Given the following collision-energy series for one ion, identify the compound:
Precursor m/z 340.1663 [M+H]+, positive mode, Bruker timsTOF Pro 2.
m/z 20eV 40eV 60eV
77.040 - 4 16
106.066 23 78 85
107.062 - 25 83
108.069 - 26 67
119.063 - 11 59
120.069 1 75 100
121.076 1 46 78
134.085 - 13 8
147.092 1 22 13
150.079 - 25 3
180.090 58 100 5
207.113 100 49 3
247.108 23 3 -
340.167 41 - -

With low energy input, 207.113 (C11H15N2O2+) is the prominent product ion; with high energy input, 120.069 (C7H8N2+) is.
Assign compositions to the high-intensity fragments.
247.108 C13H15N2O3+, 207.113 C11H15N2O2+, 180.090 C9H12N2O2+, 150.079 C8H10N2O+, 147.092 C9H11N2+, 134.085 C8H10N2+, 121.076 C7H9N2+, 120.069 C7H8N2+
What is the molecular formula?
C19H21N3O3
Deduced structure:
COCC(=O)Nc1ccc(NC2CCN(c3ccccc3)C2=O)cc1
